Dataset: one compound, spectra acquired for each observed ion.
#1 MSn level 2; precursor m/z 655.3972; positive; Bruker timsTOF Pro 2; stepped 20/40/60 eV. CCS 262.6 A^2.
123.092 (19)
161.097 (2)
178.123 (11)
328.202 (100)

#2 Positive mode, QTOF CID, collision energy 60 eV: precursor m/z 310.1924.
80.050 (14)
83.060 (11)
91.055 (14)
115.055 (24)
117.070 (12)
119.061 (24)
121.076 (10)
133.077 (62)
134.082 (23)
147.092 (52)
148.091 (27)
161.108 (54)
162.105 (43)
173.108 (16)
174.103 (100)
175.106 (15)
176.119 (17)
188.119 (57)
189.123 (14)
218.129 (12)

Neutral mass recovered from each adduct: 327.1950 from 655.3972 as [2M+H]+, 327.1957 from 310.1924 as [M+H-H2O]+.
1. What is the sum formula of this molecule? C19H25N3O2
2. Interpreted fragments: from the [M+H-H2O]+ precursor, 188.119 C11H14N3+; 174.103 C10H12N3+; 162.105 C9H12N3+; 148.091 C10H12O+; 133.077 C8H9N2+
3. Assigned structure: O(C)c1ccccc1C1CCN(C(=O)C(C)c2c(C)n[nH]c2C)C1
